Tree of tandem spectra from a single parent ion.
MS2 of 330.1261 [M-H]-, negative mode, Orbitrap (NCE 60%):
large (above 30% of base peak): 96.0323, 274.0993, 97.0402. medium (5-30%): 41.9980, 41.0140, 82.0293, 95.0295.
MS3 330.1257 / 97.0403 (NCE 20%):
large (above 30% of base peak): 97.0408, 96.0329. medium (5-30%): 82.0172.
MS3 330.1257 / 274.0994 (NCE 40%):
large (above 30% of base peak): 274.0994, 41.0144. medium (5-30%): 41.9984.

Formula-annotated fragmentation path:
C17H17FN3O3-, minus C13H12FNO2 gives C4H5N2O-
C17H17FN3O3-, minus C3H4O gives C14H13FN3O2-
FORMULA	C17H18FN3O3
SMILES	c1ccc(C(=O)N2CCC(C(=O)Nc3cc(C)on3)CC2)c(F)c1
